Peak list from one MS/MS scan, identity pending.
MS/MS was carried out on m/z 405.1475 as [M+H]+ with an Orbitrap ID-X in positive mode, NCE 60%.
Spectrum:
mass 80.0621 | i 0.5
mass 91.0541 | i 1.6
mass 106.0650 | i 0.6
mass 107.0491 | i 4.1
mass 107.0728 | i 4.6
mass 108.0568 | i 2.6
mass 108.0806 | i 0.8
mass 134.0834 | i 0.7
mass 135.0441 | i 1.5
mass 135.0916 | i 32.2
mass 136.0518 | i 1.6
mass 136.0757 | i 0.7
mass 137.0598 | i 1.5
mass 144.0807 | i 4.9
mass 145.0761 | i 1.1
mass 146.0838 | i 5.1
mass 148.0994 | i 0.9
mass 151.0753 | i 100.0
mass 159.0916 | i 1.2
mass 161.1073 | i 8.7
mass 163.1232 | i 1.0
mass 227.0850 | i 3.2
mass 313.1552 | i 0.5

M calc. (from [M+H]+): 405.1475 - 1.0073 = 404.1402 Da
Taking C20H24N2O5S from the 83 candidates at 5 ppm (-0.9 ppm error, RDBE 10).
Can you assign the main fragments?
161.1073 C10H13N2+, loss of C10H12O5S
151.0753 C9H11O2+, loss of C11H14N2O3S
146.0838 C9H10N2+, loss of C11H15O5S
144.0807 C10H10N+, loss of C10H15NO5S
135.0916 C8H11N2+, loss of C12H14O5S
Fragmentation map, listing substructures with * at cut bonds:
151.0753 *Cc1ccc(OC)c(OC)c1
Best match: COc1ccc(CC(=O)Nc2cc(N3CCCS3(=O)=O)ccc2C)cc1OC [C20H24N2O5S]
